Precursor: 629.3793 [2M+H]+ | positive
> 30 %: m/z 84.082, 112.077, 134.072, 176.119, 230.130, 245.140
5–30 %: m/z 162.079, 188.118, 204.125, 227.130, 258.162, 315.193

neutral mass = 314.1855
formula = C16H22N6O
fragments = 315.193 C16H23N6O+, 204.125 C10H14N5+, 162.079 C7H8N5+, 112.077 C6H10NO+, 84.082 C5H10N+
diagnostic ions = 84.082 = tetrahydropyridinium (piperidine type)
smiles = CC(C)n1nnnc1-c1cccc(NC(=O)C2CCCNC2)c1
instrument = Bruker timsTOF Pro 2
collision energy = 60 eV
ccs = 254.8
